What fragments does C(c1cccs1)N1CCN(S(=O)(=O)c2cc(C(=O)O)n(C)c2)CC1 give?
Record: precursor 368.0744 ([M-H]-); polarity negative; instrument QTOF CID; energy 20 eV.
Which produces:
strong (>30%): 324.084 [C14H18N3O2S2-] 144.012 [C5H6NO2S-]
medium (5-30%): 368.074 [C15H18N3O4S2-] 296.053 [C12H14N3O2S2-]
weak (<5%): 185.040 124.023 [C6H6NS-]
CCS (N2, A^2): 207.6
